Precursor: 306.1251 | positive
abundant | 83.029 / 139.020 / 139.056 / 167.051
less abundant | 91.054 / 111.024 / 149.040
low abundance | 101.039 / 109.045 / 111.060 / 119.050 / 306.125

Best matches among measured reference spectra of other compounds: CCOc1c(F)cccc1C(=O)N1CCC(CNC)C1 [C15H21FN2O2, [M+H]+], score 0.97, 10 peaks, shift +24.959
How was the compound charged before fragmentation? [M+H]+
Which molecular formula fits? C15H16FN3O3
Can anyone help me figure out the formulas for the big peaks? 167.051 C9H8FO2+, 149.040 C9H6FO+, 139.056 C8H8FO+, 139.020 C7H4FO2+, 111.024 C6H4FO+, 109.045 C7H6F+, 91.054 C7H7+, 83.029 C5H4F+
Are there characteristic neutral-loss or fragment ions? 109.045 = fluorobenzyl
What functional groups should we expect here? amide; benzene ring; aryl fluoride
Enter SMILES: CCOc1c(F)cccc1C(=O)NCc1nc(C2CC2)no1
Instrument: Bruker timsTOF Pro 2
Energy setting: stepped 20/40/60 eV
CCS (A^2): 168.7
